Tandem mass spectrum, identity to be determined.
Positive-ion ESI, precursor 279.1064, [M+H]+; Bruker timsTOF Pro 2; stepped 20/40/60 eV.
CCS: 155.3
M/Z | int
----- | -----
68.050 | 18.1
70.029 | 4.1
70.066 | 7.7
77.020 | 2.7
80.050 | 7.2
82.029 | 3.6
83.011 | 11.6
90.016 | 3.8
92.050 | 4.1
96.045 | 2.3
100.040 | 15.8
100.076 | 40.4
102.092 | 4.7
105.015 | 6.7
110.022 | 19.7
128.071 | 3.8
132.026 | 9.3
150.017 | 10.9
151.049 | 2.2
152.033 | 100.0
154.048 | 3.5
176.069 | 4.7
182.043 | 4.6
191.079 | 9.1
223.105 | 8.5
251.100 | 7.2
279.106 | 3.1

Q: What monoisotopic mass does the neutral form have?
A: 278.0991
Q: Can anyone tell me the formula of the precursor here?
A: C10H14F3N4O2+
Q: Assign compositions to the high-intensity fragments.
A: 100.076 C5H10NO+, 100.040 C4H6NO2+, 68.050 C4H6N+
Q: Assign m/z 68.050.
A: C4H6N+
Q: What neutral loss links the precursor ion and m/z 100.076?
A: C5H4F3N3O
Q: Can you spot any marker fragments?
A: 70.066 = pyrrolinium (proline/pyrrolidine immonium)
Q: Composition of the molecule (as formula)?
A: C10H13F3N4O2
Q: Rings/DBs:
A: 5
Q: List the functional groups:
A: amide, methoxy, pyrrolidine, trifluoromethyl
Q: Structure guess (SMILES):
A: COC1CCN(C(=O)c2cn(CC(F)(F)F)nn2)C1
